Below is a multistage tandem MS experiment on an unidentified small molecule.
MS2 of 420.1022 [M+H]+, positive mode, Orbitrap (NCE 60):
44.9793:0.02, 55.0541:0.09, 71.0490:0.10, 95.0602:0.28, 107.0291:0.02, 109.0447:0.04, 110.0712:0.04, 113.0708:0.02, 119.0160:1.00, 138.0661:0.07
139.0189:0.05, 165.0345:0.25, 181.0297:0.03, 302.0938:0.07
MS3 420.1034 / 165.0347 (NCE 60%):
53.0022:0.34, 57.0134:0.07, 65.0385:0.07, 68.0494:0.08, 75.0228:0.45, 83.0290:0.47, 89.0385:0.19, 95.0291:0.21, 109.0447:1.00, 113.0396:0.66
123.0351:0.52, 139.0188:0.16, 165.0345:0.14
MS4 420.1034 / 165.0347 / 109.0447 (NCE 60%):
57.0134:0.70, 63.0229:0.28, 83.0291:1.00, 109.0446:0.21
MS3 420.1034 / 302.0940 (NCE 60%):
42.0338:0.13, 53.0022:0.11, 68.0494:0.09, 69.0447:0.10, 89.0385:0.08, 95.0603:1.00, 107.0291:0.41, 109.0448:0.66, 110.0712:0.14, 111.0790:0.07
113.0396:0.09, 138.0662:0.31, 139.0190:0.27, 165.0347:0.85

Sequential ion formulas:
C19H19FN3O5S+, minus C10H13N3O3S gives C9H6FO2+, minus C2O2 gives C7H6F+
C19H19FN3O5S+, minus C4H6O2S gives C15H13FN3O3+
{"formula": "C19H18FN3O5S", "smiles": "S1(=O)(=O)CCC(n2nc(C)c(NC(=O)c3cc(=O)c4ccc(F)cc4o3)c2C)C1"}
